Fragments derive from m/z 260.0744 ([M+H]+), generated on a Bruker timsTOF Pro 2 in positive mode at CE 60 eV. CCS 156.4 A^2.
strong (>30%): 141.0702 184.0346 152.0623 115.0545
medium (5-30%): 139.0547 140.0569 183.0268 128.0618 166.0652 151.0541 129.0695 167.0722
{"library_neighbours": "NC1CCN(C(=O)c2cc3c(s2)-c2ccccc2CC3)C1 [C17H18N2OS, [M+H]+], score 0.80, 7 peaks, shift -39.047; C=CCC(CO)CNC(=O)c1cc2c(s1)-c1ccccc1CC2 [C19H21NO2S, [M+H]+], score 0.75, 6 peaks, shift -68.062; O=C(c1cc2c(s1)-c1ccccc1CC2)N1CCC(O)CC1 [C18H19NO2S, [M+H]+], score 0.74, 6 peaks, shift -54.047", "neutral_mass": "259.0667", "formula": "C14H13NO2S", "smiles": "CONC(=O)c1cc2c(s1)-c1ccccc1CC2", "name": "N-methoxy-4H,5H-naphtho[1,2-b]thiophene-2-carboxamide"}
